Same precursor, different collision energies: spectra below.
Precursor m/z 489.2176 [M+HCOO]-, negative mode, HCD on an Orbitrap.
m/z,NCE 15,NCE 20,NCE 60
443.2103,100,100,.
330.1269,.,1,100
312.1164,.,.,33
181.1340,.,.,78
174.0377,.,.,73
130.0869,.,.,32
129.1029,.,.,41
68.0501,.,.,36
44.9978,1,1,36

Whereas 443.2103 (C23H31N4O3S-) is the most intense fragment under gentle conditions, 330.1269 (C17H20N3O2S-) prevails under harsh ones.
{"fragments": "443.2103 C23H31N4O3S-, 330.1269 C17H20N3O2S-, 312.1164 C17H18N3OS-, 181.1340 C10H17N2O-, 174.0377 C10H8NS-, 130.0869 C6H12NO2-, 129.1029 C6H13N2O-, 68.0501 C4H6N-", "formula": "C23H32N4O3S", "smiles": "Cc1ncsc1-c1ccc(C(C)NC(=O)C2CC(O)CN2C(=O)C(N)C(C)(C)C)cc1", "name": "E3 ligase Ligand 1A"}
